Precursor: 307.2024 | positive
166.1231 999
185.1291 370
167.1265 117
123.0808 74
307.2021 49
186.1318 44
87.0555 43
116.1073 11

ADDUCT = [M+H]+
CANDIDATE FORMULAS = C14H27FN2O4 (-1.2 ppm), C17H26N2O3 (+2.6 ppm), C15H31O4P (-2.8 ppm), C17H26F4 (-6.3 ppm), C14H30N2O3S (-8.5 ppm); 14 CHNOPSFCl formulas within 10 ppm
FORMULA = C17H26N2O3
FRAGMENTS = 185.1291 C9H17N2O2+; 166.1231 C10H16NO+; 123.0808 C8H11O+; 87.0555 C3H7N2O+
SMILES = Cc1cc(C)cc(OCCNC(=O)NC2CCC(O)CC2)c1
INSTRUMENT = Bruker timsTOF Pro 2
COLLISION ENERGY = 20 eV
CCS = 185.9
